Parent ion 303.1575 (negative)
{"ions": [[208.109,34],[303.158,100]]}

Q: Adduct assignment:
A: [M-H]-
Q: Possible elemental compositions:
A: C14H20N6O2 (0.0 ppm), C9H23F3N6S (-3.0 ppm), C13H24N2O6 (+4.4 ppm); 12 CHNOPSFCl formulas within 5 ppm
Q: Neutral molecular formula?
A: C14H20N6O2
Q: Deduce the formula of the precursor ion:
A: C14H19N6O2-
Q: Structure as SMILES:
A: Cc1nc(C(C)(C)C)[nH]c(=O)c1C(=O)NC(C)c1ncn[nH]1
Q: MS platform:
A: Orbitrap ID-X
Q: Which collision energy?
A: 20% (normalized)
